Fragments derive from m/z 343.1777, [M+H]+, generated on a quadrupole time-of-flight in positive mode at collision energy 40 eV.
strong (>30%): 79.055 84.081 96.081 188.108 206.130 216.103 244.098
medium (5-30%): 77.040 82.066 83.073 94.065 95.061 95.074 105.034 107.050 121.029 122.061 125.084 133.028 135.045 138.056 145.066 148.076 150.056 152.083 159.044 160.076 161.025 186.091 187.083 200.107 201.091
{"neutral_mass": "342.1692", "precursor_ion": "C18H23N4O3+", "fragments": "244.098 C14H14NO3+; 188.108 C12H14NO+; 96.081 C6H10N+", "diagnostic_ions": "84.081 = tetrahydropyridinium (piperidine type)", "formula": "C18H22N4O3", "rdbe": "10", "groups": "amide; benzene ring; piperidine; pyrazole", "smiles": "Cc1cnn(C2CCCN(C(=O)COc3cccc(C(N)=O)c3)C2)c1"}
